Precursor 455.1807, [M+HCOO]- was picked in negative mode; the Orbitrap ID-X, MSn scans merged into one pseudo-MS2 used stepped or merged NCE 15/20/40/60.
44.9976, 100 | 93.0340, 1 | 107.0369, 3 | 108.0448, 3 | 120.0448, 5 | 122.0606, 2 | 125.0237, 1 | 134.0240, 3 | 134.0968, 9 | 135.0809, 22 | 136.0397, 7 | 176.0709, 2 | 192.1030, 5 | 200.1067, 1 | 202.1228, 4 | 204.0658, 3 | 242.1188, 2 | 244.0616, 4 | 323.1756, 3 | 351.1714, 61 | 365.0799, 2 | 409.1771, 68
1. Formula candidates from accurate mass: C22H29F2O3P (+0.6 ppm), C10H29Cl2FN10O2 (-2.7 ppm), C23H26N2O5 (-4.1 ppm); 60 CHNOPSFCl formulas within 5 ppm
2. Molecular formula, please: C23H26N2O5
3. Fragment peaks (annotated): 135.0809 C9H11O-, 134.0968 C9H12N-, 44.9976 CHO2-
4. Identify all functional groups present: amide, lactam, benzene ring
5. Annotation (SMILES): CC(C)c1ccc(OCC(=O)NCC2CC(=O)N(c3ccc4c(c3)OCO4)C2)cc1
